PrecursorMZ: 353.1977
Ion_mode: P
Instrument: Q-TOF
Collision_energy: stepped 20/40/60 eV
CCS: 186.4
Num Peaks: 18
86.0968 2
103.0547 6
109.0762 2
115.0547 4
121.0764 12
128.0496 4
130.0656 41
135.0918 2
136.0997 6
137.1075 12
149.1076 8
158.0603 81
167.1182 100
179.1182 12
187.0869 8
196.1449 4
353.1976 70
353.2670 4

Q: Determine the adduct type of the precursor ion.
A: [M+H]+
Q: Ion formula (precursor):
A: C20H25N4O2+
Q: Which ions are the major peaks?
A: 179.1182 C10H15N2O+; 167.1182 C9H15N2O+; 158.0603 C10H8NO+; 137.1075 C8H13N2+; 130.0656 C9H8N+
Q: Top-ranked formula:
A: C20H24N4O2
Q: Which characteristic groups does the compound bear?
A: phenol; secondary amine; benzene ring; pyridine; imidazole
Q: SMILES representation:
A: CCn1ccnc1C1OCCC1CNCc1cc2ccccc2nc1O
